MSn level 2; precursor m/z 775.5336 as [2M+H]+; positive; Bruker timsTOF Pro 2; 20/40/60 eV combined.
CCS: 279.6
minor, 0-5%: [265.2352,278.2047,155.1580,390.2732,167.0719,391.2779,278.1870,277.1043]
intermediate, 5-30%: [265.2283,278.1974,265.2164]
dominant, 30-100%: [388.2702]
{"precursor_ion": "C42H67N10O4+", "fragments": "388.2702 C21H34N5O2+; 278.1974 C14H24N5O+; 265.2283 C16H29N2O+", "formula": "C21H33N5O2", "name": "1-[3-(1-cyclohexanecarbonylpyrrolidin-3-yl)piperidin-1-yl]-2-(3-methyl-1H-1,2,4-triazol-5-yl)ethan-1-one", "smiles": "Cc1n[nH]c(CC(=O)N2CCCC(C3CCN(C(=O)C4CCCCC4)C3)C2)n1"}
